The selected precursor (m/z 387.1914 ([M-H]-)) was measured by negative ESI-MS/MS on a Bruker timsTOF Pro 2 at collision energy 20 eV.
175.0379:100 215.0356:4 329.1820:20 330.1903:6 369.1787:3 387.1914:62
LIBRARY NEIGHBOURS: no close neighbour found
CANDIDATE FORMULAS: C19H27F3N2O3 (+3.3 ppm), C17H29F5N2S (+3.9 ppm), C13H29FN4O8 (+4.5 ppm), C17H32N4O2S2 (+5.2 ppm); 80 CHNOPSFCl formulas within 10 ppm
FORMULA: C19H27F3N2O3
FRAGMENTS: 329.1820 C17H24F3N2O-; 175.0379 C8H6F3O-
SMILES: Cc1cc(C(F)(F)F)ccc1OCC(=O)NCC1CN(CC(C)C)CCO1
